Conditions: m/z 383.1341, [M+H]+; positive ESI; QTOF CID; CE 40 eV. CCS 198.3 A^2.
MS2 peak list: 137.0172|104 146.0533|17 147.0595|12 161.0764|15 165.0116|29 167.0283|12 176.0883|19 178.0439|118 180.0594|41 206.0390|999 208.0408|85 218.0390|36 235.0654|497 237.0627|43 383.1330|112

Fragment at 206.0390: C9H8N3OS+
Going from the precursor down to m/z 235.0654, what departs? C10H9F
Molecular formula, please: C20H19FN4OS
Best-matching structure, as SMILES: n1c(C)nc2sc(C(=O)N3CC=C(c4ccccc4F)CC3)c(C)c2c1N
